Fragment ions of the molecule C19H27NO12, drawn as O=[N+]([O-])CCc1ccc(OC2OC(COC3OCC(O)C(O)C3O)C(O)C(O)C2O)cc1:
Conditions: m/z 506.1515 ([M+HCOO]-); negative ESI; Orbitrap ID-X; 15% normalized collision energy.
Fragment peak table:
INTENSE	293.0865 [C11H17O9-]
MODERATE	460.1445 [C19H26NO12-]; 149.0455 [C5H9O5-]; 89.0243 [C3H5O3-]; 413.1437 [C19H25O10-]; 125.0243 [C6H5O3-]
FAINT	131.0349 [C5H7O4-]; 166.0508 [C8H8NO3-]; 191.0557 [C7H11O6-]; 45.9932 [NO2-]; 71.0137 [C3H3O2-]; 506.1504
